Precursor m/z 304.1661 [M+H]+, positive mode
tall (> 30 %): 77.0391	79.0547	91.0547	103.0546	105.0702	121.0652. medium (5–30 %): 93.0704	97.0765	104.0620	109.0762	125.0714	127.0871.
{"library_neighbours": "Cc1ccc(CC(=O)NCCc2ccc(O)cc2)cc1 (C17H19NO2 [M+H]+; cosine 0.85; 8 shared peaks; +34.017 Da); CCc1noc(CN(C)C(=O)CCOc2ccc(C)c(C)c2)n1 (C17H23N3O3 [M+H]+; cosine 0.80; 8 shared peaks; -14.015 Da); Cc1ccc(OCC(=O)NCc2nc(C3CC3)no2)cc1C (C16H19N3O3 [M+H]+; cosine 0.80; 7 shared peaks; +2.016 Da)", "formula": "C16H21N3O3", "precursor_ion": "C16H22N3O3+", "fragments": "121.0652 C8H9O+, 105.0702 C8H9+, 103.0546 C8H7+, 91.0547 C7H7+, 77.0391 C6H5+", "groups": "amide, alcohol, benzene ring, pyrazole", "smiles": "Cc1nn(C)c(C)c1OCC(=O)NCc1cccc(CO)c1", "instrument": "Bruker timsTOF Pro 2", "collision_energy": "60 eV", "ccs": "160.2"}
